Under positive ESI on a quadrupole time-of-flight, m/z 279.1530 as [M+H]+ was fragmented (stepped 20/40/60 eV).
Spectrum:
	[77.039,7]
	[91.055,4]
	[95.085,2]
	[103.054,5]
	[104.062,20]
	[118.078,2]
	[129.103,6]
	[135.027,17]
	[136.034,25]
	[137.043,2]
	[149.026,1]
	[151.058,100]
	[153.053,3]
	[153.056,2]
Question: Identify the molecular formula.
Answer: C15H22N2OS
Question: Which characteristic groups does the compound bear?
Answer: urea, thioether, benzene ring
Question: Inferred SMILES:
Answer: C1CCCC1NC(=O)NC(C)c1ccc(SC)cc1
